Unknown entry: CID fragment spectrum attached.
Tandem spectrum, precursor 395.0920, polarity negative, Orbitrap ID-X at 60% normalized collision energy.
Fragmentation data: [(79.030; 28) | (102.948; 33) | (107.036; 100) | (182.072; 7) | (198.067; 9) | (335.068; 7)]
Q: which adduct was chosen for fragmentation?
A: [M-H]-
Q: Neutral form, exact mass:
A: 396.0989
Q: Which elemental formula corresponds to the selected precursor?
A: C20H16ClN4O3-
Q: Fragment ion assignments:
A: 198.067 C11H8N3O-, 182.072 C11H8N3-, 79.030 C4H3N2-
Q: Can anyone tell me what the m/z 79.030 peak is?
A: C4H3N2-
Q: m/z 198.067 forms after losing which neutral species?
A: C9H8ClNO2
Q: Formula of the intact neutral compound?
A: C20H17ClN4O3
Q: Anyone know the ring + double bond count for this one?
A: 14
Q: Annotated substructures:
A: carboxylic acid; methoxy; benzene ring; aryl chloride
Q: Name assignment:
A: I-BET762 carboxylic acid
Q: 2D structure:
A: COc1ccc2c(c1)C(c1ccc(Cl)cc1)=NC(CC(=O)O)c1nnc(C)n1-2
